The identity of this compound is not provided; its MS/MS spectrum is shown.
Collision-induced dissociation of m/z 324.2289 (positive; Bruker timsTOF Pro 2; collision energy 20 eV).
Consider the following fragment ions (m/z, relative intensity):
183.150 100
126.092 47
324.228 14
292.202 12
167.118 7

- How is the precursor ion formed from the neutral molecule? [M+H]+
- Elemental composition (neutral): C17H29N3O3
- Give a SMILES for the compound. COC1(CNC(=O)N2CCCC2CN(C(C)=O)C2CC2)CCC1
